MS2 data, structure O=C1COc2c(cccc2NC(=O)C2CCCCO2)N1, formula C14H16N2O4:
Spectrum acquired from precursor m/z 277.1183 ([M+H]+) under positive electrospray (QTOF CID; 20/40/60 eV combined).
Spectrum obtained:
ABUNDANT (>30%) | 165.0661 85.0652
LESS ABUNDANT (5-30%) | 277.1185 67.0548
LOW ABUNDANCE (<5%) | 148.0396 92.0500
CCS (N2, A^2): 164.2
